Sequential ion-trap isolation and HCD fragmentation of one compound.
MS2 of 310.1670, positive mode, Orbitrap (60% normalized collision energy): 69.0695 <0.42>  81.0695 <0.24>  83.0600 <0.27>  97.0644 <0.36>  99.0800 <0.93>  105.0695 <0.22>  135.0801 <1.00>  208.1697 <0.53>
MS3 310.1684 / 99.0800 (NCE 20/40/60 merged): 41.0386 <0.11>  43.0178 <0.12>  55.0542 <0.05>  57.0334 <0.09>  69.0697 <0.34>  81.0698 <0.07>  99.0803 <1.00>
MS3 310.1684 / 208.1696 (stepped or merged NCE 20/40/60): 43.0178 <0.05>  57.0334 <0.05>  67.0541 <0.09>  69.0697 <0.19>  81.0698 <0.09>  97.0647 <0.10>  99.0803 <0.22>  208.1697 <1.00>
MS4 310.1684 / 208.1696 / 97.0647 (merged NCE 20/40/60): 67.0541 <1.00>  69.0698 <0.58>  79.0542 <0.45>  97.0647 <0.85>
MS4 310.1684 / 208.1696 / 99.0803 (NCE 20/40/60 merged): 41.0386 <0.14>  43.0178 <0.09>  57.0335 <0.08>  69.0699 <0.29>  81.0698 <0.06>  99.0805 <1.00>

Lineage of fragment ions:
C16H25ClN3O+, minus C10H14ClN3 gives C6H11O+
C16H25ClN3O+, minus C3H3ClN2 gives C13H22NO+, minus C7H13N gives C6H9O+
C16H25ClN3O+, minus C3H3ClN2 gives C13H22NO+, minus C7H11N gives C6H11O+
adduct: [M+H]+
formula: C16H24ClN3O
smiles: Clc1cnn(C2CC3CCC(C2)N3CC2CCOCC2)c1
